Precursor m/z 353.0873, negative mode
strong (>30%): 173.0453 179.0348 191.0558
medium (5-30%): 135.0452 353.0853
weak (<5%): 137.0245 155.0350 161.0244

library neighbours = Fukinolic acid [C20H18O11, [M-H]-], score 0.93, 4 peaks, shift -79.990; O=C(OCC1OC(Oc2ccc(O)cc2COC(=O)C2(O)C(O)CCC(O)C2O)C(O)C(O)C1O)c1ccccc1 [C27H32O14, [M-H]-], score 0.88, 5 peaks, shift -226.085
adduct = [M-H]-
candidate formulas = C16H18O9 (-1.4 ppm), C13H18F3N2O4P (-3.0 ppm), C13H24ClN2O3PS (+3.4 ppm); 56 CHNOPSFCl formulas within 5 ppm
formula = C16H18O9
neutral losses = C9H6O3 (a caffeoyl unit) to 191.0558
class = Alcohols and polyols
smiles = O=C(C=Cc1ccc(O)c(O)c1)OC1C(O)CC(O)(C(=O)O)CC1O
reported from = Prunus domestica, Morus alba, Cynara cardunculus, Coffea canephora and 22 more
instrument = Orbitrap ID-X
collision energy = NCE 20%
